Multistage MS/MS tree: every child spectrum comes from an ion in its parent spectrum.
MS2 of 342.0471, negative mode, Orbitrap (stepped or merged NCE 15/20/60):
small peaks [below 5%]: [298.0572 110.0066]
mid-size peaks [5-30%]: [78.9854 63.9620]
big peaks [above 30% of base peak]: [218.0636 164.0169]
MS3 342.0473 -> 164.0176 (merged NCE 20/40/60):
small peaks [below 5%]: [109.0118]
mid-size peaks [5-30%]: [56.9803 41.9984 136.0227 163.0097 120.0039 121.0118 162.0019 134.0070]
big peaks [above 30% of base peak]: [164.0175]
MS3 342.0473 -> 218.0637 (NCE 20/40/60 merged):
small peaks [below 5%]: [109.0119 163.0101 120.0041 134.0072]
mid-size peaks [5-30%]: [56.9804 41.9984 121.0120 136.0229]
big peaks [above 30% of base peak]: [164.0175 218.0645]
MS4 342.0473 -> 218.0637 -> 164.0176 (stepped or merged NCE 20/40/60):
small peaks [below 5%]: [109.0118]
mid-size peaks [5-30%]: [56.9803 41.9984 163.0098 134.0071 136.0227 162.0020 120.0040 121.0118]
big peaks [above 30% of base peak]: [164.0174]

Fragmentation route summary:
C14H16NO5S2- -(C6H10O4S)-> C8H6NOS-
C14H16NO5S2- -(C2H4O4S)-> C12H12NOS- -(C4H6)-> C8H6NOS-
{"adduct": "[M-H]-", "formula": "C14H17NO5S2", "smiles": "CS(=O)(=O)c1ccc(CNC(=O)C2(C(=O)O)CC=CCC2)s1"}
